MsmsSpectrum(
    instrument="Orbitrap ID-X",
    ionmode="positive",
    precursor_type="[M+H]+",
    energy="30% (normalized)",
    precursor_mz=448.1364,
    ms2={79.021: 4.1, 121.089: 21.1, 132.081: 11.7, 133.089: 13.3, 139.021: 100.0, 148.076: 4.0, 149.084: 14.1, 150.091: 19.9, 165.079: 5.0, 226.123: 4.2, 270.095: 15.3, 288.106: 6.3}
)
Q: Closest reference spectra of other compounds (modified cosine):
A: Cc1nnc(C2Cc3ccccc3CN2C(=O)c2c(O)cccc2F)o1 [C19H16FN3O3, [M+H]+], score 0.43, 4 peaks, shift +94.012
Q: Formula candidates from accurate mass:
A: C21H25N3O4S2 (+1.1 ppm), C13H21N9O7S (+1.5 ppm), C16H23ClF5N5S (+1.9 ppm), C12H26ClN7O7S (-2.6 ppm), C12H22ClF3N9O2P (+3.7 ppm); 123 CHNOPSFCl formulas within 5 ppm
Q: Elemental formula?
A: C21H25N3O4S2
Q: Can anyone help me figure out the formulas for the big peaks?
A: 288.106 C16H18NO2S+, 270.095 C16H16NOS+, 139.021 C7H7OS+, 133.089 C9H11N+, 132.081 C9H10N+
Q: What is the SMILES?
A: Cc1ccc(S(=O)(=O)N(C)c2c(C)ccc(S(=O)(=O)n3nc(C)cc3C)c2C)cc1
